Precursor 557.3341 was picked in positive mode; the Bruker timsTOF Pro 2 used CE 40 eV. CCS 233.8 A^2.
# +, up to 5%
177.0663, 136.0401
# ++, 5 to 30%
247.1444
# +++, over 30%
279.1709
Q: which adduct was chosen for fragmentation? [2M+H]+
Calc. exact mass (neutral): 278.1630
Best-fit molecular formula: C15H22N2O3
Assigned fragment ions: 279.1709 C15H23N2O3+; 247.1444 C14H19N2O2+; 136.0401 C7H6NO2+
RDB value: 6
Structure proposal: C(=O)(c1cc(C)nc(O)c1)N1CCCC(COC)CC1
